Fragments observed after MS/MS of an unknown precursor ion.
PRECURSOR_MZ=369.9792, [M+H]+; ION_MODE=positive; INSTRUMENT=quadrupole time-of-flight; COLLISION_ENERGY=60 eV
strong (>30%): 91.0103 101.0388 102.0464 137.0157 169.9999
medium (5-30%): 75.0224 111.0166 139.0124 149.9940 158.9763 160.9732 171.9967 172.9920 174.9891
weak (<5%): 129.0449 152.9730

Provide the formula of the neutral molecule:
C12H8Cl2F3N3OS
Which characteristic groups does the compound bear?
amide, benzene ring, trifluoromethyl, aryl chloride
Putative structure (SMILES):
O=C(CCc1cccc(Cl)c1Cl)Nc1nnc(C(F)(F)F)s1
